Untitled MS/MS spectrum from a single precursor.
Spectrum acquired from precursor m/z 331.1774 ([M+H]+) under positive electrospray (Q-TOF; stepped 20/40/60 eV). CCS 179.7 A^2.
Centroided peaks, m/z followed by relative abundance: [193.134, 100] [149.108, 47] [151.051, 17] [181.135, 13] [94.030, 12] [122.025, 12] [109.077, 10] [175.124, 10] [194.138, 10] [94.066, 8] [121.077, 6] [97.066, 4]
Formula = C17H22N4O3
Smiles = CCn1cc(C2OCCCC2CNC(=O)c2ncccc2O)cn1
